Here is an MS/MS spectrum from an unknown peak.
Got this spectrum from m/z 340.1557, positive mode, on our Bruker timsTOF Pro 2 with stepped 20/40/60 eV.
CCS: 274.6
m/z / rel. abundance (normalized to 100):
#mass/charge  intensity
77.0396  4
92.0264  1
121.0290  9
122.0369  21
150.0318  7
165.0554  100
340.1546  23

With [M+H]+ as the ion type, we get M = 340.1557 - 1.0073 = 339.1484.
Tolerance 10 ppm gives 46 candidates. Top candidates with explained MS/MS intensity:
C17H22FNO5 +0.7 ppm, 100%
C13H21N7O2S +2.0 ppm, 100%
C20H21NO4 +4.0 ppm, 100%
Coverage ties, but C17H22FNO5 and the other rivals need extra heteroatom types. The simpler C20H21NO4 is right (+4.0 ppm; RDBE 11).
Here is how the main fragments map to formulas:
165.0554 C9H9O3+, loss of C11H13NO
122.0369 C7H6O2+, loss of C13H16NO2
121.0290 C7H5O2+, loss of C13H17NO2
77.0396 C6H5+, loss of C14H17NO4; phenyl
Proposed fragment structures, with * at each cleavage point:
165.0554 *C(=O)c1cccc(OC)c1OC
77.0396 *c1ccccc1*
Solution: 1'-(2,3-dimethoxybenzoyl)-3H-spiro[2-benzofuran-1,3'-pyrrolidine] (C20H21NO4), SMILES COc1cccc(C(=O)N2CCC3(C2)OCc2ccccc23)c1OC.
